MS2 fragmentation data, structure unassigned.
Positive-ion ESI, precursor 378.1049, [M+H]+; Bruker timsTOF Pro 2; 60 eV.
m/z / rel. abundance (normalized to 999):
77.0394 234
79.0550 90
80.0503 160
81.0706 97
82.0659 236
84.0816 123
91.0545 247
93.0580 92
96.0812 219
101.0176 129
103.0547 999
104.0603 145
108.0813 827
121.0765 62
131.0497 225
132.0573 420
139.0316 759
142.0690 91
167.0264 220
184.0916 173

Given [M+H]+, one obtains M = 378.1049 - 1.0073 = 377.0976 Da.
Taking C18H20ClN3O2S from the 127 candidates at 10 ppm (+3.0 ppm error, RDBE 10).
Key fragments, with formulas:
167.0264 C9H8ClO+, loss of C9H13N3OS
139.0316 C8H8Cl+, loss of C10H13N3O2S
131.0497 C9H7O+, loss of C9H14ClN3OS
103.0547 C8H7+, loss of C10H14ClN3O2S
101.0176 C3H5N2S+, loss of C15H16ClNO2
91.0545 C7H7+, loss of C11H14ClN3O2S; benzyl/tropylium
84.0816 C5H10N+, loss of C13H11ClN2O2S; tetrahydropyridinium (piperidine type)
82.0659 C5H8N+, loss of C13H13ClN2O2S
77.0394 C6H5+, loss of C12H16ClN3O2S; phenyl
Structure: O=C(Nc1ncc(C2CCNCC2)s1)C1COc2ccc(Cl)cc2C1 (C18H20ClN3O2S).
FYI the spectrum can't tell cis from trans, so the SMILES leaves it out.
